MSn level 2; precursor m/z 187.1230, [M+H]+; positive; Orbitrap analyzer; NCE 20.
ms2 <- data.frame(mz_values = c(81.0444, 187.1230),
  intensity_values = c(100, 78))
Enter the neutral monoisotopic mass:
186.1157
Formula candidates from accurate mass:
C12H14N2 (+0.1 ppm)
Best-fit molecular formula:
C12H14N2
Ring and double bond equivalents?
7
Annotated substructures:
benzene ring; imidazole
State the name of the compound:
Detomidine
Suggested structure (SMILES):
Cc1cccc(Cc2cnc[nH]2)c1C
